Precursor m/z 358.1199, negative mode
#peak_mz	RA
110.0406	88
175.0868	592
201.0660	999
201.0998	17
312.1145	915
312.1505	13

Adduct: [M+HCOO]-
Formula: C17H16FN3O2
Rdbe: 11
Smiles: CCN1C(=O)Cc2cc(NC(=O)Nc3ccc(F)cc3)ccc21
Instrument: Orbitrap ID-X
Collision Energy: 20% (normalized)
